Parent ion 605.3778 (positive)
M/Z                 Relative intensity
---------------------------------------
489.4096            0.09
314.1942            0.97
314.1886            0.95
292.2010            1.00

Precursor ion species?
[2M+Na]+
Give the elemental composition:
C16H25N3O2
MS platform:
Bruker timsTOF Pro 2
Which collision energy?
20 eV
Collision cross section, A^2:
260.5
